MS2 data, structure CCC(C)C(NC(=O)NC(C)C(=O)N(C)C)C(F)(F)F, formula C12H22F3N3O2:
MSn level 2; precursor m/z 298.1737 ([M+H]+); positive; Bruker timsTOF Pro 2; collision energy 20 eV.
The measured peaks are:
115.0874 | 21
117.1031 | 999
143.0824 | 435
225.1218 | 412
253.1170 | 250
